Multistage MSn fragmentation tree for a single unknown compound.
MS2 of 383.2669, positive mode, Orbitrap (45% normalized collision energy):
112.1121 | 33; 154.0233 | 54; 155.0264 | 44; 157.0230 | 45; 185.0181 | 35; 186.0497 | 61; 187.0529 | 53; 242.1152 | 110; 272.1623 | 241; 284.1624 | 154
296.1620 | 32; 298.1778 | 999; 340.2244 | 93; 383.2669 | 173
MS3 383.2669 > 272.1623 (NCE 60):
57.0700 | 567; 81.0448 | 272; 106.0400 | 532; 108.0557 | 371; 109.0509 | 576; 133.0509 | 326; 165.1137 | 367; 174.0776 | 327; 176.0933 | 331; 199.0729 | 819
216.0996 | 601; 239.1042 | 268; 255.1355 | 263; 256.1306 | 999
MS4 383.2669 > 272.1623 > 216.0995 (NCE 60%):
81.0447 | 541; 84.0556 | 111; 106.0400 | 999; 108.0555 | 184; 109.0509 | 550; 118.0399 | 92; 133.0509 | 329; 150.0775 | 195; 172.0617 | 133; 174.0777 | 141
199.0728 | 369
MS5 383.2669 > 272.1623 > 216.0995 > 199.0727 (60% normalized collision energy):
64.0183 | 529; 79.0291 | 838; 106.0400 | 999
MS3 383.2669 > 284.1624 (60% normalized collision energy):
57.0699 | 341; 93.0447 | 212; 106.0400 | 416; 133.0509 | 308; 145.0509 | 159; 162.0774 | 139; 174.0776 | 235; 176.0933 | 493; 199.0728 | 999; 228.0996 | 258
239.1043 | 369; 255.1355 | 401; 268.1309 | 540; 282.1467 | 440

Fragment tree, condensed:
C20H31N8+ -(C7H13N)-> C13H18N7+ -(C4H8)-> C9H10N7+ -(H3N)-> C9H7N6+
C20H31N8+ -(C6H13N)-> C14H18N7+
1. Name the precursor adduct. [M+H]+
2. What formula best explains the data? C20H30N8
3. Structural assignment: CC(C)C1CN(c2nc(Nc3cc(C(C)(C)C)[nH]n3)c3cc[nH]c3n2)CCN1
4. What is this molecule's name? spastazoline
